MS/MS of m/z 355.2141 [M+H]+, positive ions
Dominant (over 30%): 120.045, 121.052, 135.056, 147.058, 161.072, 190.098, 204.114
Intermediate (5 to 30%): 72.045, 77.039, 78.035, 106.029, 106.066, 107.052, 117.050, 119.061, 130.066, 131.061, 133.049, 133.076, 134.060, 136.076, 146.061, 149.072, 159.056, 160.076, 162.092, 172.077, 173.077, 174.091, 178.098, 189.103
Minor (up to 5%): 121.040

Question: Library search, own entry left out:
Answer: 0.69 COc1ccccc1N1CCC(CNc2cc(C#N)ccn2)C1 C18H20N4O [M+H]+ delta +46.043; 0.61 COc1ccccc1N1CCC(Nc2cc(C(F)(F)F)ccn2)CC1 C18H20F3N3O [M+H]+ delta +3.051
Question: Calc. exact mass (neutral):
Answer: 354.2056
Question: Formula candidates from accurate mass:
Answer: C15H29F3N4S (+0.9 ppm), C20H26N4O2 (+3.5 ppm), C16H32ClFN2O3 (-4.9 ppm), C17H30ClF3N2 (+5.3 ppm); 37 CHNOPSFCl formulas within 10 ppm
Question: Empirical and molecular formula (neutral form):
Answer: C20H26N4O2
Question: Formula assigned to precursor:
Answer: C20H27N4O2+
Question: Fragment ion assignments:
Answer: 204.114 C11H14N3O+; 190.098 C10H12N3O+; 189.103 C11H13N2O+; 178.098 C9H12N3O+; 161.072 C9H9N2O+; 147.058 C8H7N2O+; 135.056 C7H7N2O+; 120.045 C7H6NO+
Question: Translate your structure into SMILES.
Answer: COc1ccccc1N1CCC(CNc2ccc(C(=O)N(C)C)cn2)C1
Question: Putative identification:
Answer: 6-({[1-(2-methoxyphenyl)pyrrolidin-3-yl]methyl}amino)-N,N-dimethylpyridine-3-carboxamide
Question: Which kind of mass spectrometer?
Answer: Bruker timsTOF Pro 2
Question: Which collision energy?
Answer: 60 eV
Question: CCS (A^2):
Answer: 185.2
